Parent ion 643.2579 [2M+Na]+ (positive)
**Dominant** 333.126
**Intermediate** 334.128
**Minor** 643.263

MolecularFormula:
C15H22N2O3S
Instrument:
Bruker timsTOF Pro 2
CE:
20/40/60 eV combined
Collision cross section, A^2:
262.2
